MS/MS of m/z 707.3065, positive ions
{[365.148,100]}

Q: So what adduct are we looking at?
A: [2M+Na]+
Q: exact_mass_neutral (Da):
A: 342.1580
Q: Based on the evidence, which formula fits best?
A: C19H22N2O4
Q: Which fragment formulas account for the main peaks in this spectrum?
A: 365.148 C19H22N2NaO4+
Q: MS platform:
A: Bruker timsTOF Pro 2
Q: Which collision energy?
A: 40 eV
Q: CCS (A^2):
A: 258.9
